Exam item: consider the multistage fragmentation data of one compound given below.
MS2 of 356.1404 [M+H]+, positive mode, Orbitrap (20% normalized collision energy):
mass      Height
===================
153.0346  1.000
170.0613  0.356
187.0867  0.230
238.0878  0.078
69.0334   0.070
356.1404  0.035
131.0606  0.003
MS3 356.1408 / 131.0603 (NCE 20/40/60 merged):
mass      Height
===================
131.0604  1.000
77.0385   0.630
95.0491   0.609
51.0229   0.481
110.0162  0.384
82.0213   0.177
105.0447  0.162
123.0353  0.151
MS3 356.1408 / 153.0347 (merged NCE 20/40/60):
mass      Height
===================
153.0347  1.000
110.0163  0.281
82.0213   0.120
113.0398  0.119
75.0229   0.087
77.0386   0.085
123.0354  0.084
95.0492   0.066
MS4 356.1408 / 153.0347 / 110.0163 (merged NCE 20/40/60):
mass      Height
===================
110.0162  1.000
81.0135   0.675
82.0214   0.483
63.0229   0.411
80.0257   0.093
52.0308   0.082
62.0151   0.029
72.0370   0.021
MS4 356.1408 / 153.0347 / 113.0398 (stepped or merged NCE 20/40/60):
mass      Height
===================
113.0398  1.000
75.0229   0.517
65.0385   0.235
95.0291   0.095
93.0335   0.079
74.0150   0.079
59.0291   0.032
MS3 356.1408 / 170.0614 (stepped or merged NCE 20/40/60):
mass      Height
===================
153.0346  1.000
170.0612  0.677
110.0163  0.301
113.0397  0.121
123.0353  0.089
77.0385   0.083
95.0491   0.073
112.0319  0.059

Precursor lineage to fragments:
C19H19FN3O3+, minus C11H12FNO3 gives C8H7N2+
C19H19FN3O3+, minus C11H13N3O gives C8H6FO2+, minus C2H3O gives C6H3FO+
C19H19FN3O3+, minus C11H13N3O gives C8H6FO2+, minus C2O gives C6H6FO+
C19H19FN3O3+, minus C11H10N2O gives C8H9FNO2+
Determine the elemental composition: C19H18FN3O3. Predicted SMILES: COc1ccc(C(=O)NCC(C)c2nc(-c3ccccc3)no2)c(F)c1.
